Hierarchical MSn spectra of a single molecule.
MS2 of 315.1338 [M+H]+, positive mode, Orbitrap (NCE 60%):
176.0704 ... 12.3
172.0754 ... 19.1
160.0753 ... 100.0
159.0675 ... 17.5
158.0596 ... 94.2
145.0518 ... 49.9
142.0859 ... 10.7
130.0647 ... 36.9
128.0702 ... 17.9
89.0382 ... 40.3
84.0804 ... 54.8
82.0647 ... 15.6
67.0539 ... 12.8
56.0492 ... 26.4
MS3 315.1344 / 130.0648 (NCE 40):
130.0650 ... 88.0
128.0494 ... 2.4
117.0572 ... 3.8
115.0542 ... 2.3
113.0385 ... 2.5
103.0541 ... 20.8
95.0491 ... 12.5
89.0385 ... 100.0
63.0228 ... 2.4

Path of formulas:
C17H19N2O4+, minus C8H11NO4 gives C9H8N+
1. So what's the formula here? C17H18N2O4
2. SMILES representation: Cn1c(C(=O)N2CCCC(C(=O)O)C2)cc(=O)c2ccccc21
